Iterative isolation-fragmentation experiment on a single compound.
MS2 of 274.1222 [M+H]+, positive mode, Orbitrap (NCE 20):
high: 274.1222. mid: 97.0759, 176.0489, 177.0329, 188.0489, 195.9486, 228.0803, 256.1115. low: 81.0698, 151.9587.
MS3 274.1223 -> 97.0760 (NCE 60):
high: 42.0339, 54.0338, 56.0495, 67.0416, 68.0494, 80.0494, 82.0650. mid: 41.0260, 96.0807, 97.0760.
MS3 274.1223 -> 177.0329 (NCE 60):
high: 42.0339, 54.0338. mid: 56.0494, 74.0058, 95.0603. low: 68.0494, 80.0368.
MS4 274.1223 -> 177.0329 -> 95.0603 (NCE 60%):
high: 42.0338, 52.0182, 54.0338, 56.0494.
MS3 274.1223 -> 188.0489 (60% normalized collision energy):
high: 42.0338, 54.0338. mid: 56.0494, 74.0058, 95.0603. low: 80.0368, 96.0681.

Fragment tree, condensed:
C11H20N3O3S+ -(C6H11NO3S)-> C5H9N2+
C11H20N3O3S+ -(C5H10O)-> C6H10N3O2S+
1. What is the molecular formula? C11H19N3O3S
2. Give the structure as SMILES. Cc1nc(S(=O)(=O)N2CCCC2CCO)cn1C
